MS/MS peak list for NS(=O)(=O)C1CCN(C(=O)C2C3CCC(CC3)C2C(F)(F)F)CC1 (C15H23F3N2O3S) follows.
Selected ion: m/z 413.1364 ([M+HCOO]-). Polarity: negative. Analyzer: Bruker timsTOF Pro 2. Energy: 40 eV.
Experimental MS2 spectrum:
strong (>30%): 79.980 [H2NO2S-] 367.130 [C15H22F3N2O3S-]
medium (5-30%): 163.054 [C5H11N2O2S-] 347.127
weak (<5%): 243.151
